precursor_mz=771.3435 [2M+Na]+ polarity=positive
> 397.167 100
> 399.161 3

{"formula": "C19H26N4O2S", "precursor_ion": "C38H52N8NaO4S2+", "fragments": "397.167 C19H26N4NaO2S+", "instrument": "Bruker timsTOF Pro 2", "collision_energy": "stepped 20/40/60 eV", "ccs": "265.1"}
